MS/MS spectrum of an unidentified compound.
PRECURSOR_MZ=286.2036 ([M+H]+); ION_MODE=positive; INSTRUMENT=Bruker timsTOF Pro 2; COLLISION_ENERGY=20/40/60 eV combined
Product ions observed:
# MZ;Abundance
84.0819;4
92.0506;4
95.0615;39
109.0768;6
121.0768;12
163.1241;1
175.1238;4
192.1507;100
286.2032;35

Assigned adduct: [M+H]+. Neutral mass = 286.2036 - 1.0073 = 285.1963 Da.
6 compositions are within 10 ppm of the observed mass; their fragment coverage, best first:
C16H23N5 +3.4 ppm, 100%
C13H24FN5O -0.6 ppm, 98%
C13H27N5S -8.4 ppm, 98%
C10H25F2N5O2 -4.6 ppm, 61%
C15H28ClN3 -3.0 ppm, 29%
Candidate C16H23N5 preferred (+3.4 ppm, RDBE 8); candidates such as C13H27N5S achieve the same coverage only with more heteroatom kinds.
The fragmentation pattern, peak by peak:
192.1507 C11H18N3+, loss of C5H6N2
121.0768 C7H9N2+, loss of C9H15N3
109.0768 C6H9N2+, loss of C10H15N3
95.0615 C5H7N2+, loss of C11H17N3
84.0819 C5H10N+, loss of C11H14N4
Our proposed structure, C1CN(Cc2c[nH]nc2C)CC1CNc1cc(C)ccn1, matches the formula C16H23N5.
